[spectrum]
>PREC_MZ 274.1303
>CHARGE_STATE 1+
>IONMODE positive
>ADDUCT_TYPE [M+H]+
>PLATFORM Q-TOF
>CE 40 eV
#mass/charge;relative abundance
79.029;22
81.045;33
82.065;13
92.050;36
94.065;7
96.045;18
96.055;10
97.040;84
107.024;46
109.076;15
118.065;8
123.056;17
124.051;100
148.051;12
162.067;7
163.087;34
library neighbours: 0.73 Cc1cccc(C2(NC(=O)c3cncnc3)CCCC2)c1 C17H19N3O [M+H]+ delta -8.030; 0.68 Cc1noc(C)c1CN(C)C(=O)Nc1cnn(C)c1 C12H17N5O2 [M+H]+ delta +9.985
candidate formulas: C13H15N5O2 (+1.6 ppm), C10H19ClF3N3 (+3.9 ppm), C10H21F2NO3S (+7.3 ppm), C8H21FN3O4P (-8.6 ppm), C7H20ClN5O4 (+9.7 ppm); 18 CHNOPSFCl formulas within 10 ppm
formula: C13H15N5O2
precursor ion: C13H16N5O2+
fragments: 124.051 C5H6N3O+; 107.024 C5H3N2O+; 92.050 C6H6N+; 81.045 C4H5N2+; 79.029 C4H3N2+
rdbe: 9
smiles: o1nc(C(C)(NC(=O)c2cncnc2)C2CC2)nc1C
